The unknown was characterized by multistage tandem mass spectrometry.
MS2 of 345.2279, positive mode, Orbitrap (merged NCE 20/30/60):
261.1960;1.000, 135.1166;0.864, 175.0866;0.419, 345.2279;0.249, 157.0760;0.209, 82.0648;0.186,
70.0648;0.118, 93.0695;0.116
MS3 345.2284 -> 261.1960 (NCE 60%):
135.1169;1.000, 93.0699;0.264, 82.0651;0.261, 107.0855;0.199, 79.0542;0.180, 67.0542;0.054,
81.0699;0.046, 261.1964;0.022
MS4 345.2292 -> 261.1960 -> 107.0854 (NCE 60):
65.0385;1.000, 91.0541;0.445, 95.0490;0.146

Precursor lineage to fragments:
C19H29N4O2+ -(C3H4N2O)-> C16H25N2O+ -(C8H14N2O)-> C8H11+
1. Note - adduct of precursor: [M+H]+
2. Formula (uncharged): C19H28N4O2
3. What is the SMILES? Cc1nc(C2CCCN2CC(=O)NC2C3CC4CC(C3)CC2C4)no1
